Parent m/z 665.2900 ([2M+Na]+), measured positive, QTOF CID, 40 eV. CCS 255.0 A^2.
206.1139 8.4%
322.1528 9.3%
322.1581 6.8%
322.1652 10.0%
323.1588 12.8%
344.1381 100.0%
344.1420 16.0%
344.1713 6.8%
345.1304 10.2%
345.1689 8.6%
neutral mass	321.1511
formula	C16H23N3O2S
